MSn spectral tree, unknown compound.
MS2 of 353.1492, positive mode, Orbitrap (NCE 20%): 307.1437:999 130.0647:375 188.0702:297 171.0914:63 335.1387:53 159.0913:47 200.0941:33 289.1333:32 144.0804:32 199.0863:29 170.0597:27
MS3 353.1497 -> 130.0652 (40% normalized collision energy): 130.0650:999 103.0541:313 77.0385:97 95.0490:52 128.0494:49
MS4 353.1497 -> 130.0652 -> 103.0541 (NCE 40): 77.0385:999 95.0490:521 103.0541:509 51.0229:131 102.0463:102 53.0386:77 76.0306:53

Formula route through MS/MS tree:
C20H21N2O4+ -(C11H13NO4)-> C9H8N+ -(CHN)-> C8H7+
What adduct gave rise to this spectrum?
[M+H]+
Give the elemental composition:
C20H20N2O4
Deduced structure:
Cc1ccccc1OCC(=O)NC(Cc1c[nH]c2ccccc12)C(=O)O
